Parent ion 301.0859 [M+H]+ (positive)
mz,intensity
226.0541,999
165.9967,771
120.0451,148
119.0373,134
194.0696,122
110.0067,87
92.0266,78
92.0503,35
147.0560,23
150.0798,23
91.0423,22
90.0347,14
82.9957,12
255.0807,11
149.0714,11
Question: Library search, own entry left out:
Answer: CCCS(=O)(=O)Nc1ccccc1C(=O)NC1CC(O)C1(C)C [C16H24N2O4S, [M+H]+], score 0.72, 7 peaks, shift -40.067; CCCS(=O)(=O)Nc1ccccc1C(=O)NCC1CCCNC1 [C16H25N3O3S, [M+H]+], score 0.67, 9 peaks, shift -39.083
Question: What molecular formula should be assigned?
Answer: C12H16N2O5S
Question: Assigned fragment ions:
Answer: 226.0541 C10H12NO3S+; 194.0696 C9H10N2O3+; 165.9967 C7H4NO2S+; 120.0451 C7H6NO+; 119.0373 C7H5NO+
Question: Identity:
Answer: 2-{[2-(propane-1-sulfonamido)phenyl]formamido}acetic acid
Question: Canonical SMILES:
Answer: c1ccc(NS(=O)(=O)CCC)c(C(=O)NCC(=O)O)c1
Question: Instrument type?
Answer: Bruker timsTOF Pro 2
Question: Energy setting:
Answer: 20/40/60 eV combined
Question: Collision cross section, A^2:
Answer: 166.6
